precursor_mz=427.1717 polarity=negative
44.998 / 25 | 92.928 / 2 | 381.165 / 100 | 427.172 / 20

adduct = [M+HCOO]-
candidate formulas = C17H21F3N6O (+1.6 ppm), C15H26N8S2 (+3.4 ppm), C19H30N2O2S2 (-3.6 ppm), C19H22N6O3 (-4.8 ppm); 42 CHNOPSFCl formulas within 5 ppm
formula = C17H21F3N6O
groups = tertiary amine, urea, pyridine, pyrrolidine, imidazole, trifluoromethyl
smiles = O=C(NCc1ccnc(-n2ccnc2)c1)NCC1CCN(CC(F)(F)F)C1
instrument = Orbitrap ID-X
collision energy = 15% (normalized)
